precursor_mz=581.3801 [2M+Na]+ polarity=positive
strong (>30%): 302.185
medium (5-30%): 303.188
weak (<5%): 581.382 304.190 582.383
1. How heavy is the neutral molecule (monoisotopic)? 279.1947
2. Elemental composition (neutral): C15H25N3O2
3. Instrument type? Bruker timsTOF Pro 2
4. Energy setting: 20 eV
5. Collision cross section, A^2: 252.3
